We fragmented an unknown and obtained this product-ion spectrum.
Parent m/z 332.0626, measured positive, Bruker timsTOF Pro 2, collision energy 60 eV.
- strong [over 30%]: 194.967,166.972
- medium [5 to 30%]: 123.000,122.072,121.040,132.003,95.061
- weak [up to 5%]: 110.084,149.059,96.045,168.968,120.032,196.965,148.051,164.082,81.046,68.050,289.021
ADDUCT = [M+H]+
FORMULA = C16H14ClN3OS
GROUPS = amide; benzene ring; pyridine; thiophene; aryl chloride
SMILES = c12ccccc1c(Cl)c(C(=O)Nc1ccc(N(C)C)nc1)s2
